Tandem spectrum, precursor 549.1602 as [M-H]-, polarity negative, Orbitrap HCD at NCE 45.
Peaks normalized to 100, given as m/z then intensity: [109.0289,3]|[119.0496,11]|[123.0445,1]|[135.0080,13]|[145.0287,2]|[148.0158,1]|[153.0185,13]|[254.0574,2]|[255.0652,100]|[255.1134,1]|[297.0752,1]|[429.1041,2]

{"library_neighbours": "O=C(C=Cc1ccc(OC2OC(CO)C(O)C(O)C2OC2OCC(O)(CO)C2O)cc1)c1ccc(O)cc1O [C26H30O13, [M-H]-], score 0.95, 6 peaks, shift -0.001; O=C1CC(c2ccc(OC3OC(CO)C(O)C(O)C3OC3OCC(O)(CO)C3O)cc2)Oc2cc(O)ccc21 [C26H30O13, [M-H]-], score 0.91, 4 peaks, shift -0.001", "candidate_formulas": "C21H31ClN4O11 (-0.6 ppm), C16H31ClF4N4O10 (+1.8 ppm), C26H30O13 (-2.1 ppm), C14H32F5N8O3PS2 (-4.0 ppm); 315 CHNOPSFCl formulas within 5 ppm", "formula": "C26H30O13", "class": "Flavonoids", "np_class": "Shikimates and Phenylpropanoids / Flavonoids / Chalcones", "smiles": "O=C(C=Cc1ccc(O)cc1)c1ccc(OC2OC(CO)C(O)C(O)C2OC2OCC(O)(CO)C2O)cc1O", "name": "Licraside", "main_family": "Fabaceae"}
